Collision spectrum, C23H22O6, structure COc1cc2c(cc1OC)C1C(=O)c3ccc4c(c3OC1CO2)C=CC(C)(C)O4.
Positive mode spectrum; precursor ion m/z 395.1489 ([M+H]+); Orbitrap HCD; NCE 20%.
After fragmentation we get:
mz 395.1496 intensity 100 | mz 241.0864 intensity 21 | mz 230.1655 intensity 19 | mz 213.0915 intensity 72 | mz 203.0707 intensity 23 |
mz 192.0784 intensity 55 | mz 179.0705 intensity 23 | mz 167.0706 intensity 20
